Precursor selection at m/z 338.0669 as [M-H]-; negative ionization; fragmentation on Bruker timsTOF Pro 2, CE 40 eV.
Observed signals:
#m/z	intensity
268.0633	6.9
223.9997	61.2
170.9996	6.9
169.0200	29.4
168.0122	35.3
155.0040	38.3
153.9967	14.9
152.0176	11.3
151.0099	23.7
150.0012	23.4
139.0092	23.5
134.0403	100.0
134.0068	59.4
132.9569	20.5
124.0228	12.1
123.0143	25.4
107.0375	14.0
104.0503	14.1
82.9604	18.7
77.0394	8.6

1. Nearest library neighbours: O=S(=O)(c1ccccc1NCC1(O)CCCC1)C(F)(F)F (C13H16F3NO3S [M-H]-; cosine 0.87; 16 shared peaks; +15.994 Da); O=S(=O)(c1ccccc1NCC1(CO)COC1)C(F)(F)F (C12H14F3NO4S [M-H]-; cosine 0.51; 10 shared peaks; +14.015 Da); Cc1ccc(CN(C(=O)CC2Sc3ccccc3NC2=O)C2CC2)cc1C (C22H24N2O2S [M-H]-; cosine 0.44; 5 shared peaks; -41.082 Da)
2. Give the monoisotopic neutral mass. 339.0752
3. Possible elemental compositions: C13H16F3NO4S (-3.1 ppm), C8H15Cl2N9O2 (+4.7 ppm), C22H13NOS (+7.1 ppm); 89 CHNOPSFCl formulas within 10 ppm
4. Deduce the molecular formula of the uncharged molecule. C13H16F3NO4S
5. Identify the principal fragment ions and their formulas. 223.9997 C7H5F3NO2S-, 169.0200 C7H7NO2S-, 168.0122 C7H6NO2S-, 151.0099 C7H5NOS-, 134.0068 C7H4NS-
6. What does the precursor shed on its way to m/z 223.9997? C6H10O2
7. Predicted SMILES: O=S(=O)(c1ccccc1NCC1(O)CCOCC1)C(F)(F)F
